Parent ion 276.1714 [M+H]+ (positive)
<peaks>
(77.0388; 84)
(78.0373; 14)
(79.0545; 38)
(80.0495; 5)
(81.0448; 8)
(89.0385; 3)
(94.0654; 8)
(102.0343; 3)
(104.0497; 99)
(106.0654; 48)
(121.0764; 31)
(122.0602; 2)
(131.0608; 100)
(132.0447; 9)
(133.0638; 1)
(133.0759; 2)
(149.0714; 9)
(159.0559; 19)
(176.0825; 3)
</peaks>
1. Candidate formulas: C8H21N9S (+0.2 ppm), C12H22FN3O3 (-1.4 ppm), C15H21N3O2 (+2.7 ppm), C13H26NO3P (-3.3 ppm), C10H21F4N3O (+7.4 ppm); 9 CHNOPSFCl formulas within 10 ppm
2. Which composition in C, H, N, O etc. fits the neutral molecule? C15H21N3O2
3. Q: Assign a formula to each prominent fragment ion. 159.0559 C9H7N2O+; 131.0608 C8H7N2+; 106.0654 C7H8N+; 94.0654 C6H8N+; 80.0495 C5H6N+; 79.0545 C6H7+
4. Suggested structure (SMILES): CC(CC)(CCO)NC(=O)c1ccc2cncn2c1C
5. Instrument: Bruker timsTOF Pro 2
6. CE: 60 eV
7. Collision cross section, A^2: 170.9
